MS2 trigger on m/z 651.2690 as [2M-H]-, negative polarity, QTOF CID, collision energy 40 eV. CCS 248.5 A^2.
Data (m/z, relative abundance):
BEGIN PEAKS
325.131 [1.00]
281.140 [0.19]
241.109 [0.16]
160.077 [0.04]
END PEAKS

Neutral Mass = 326.1379
Formula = C17H18N4O3
Rdbe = 11
Smiles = O=C(O)c1cccc(C(=O)NCc2nnc(C3CC3)n2C2CC2)c1
